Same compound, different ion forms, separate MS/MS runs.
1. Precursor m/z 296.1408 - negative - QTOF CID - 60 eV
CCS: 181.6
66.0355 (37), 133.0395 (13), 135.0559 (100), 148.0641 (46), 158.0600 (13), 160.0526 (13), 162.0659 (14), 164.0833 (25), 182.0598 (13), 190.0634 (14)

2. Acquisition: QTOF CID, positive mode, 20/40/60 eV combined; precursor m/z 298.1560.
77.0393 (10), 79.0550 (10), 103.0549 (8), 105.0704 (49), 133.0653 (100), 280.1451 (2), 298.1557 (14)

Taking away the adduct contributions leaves 297.1481 from 296.1408 as [M-H]-; 297.1487 from 298.1560 as [M+H]+.
Q: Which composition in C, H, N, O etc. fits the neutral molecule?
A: C17H19N3O2
Q: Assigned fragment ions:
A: from the [M-H]- precursor, 190.0634 C9H8N3O2-; 164.0833 C8H10N3O-; 162.0659 C8H8N3O-; 148.0641 C8H8N2O-; 135.0559 C7H7N2O-
Q: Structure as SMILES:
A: Cc1cccc(C(=O)NCc2cc(=O)[nH]c(C3CC3)n2)c1C
